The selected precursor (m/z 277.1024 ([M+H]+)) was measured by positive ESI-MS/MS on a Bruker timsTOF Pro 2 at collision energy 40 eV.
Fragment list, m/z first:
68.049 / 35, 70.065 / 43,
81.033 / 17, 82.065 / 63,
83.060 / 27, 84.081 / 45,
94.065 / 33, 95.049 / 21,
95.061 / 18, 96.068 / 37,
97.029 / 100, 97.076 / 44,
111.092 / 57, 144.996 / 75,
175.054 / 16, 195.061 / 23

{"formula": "C11H17FN2O3S", "smiles": "O=S(=O)(c1ccc(C)o1)N1CCNCC(C)(F)C1"}
